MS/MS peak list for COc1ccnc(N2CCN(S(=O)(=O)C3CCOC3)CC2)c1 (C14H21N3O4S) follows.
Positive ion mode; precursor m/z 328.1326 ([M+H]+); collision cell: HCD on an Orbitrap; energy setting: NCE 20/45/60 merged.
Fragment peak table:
- dominant: 328.1325, 137.0707, 125.0708
- intermediate: 151.0864, 149.0708, 124.0629
- minor: 194.1287, 192.1131, 163.0865, 138.0787, 126.0546, 109.0520, 95.0601
